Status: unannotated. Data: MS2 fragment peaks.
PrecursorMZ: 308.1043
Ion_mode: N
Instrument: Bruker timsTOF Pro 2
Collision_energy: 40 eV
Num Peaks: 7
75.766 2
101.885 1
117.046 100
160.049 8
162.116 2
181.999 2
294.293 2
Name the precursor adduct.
[M-H]-
Precursor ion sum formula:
C17H14N3O3-
Which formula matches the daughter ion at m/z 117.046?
C7H5N2-
State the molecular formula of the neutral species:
C17H15N3O3
In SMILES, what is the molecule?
c1ccn2ncc(C(=O)NCC(C(=O)O)c3ccccc3)c2c1
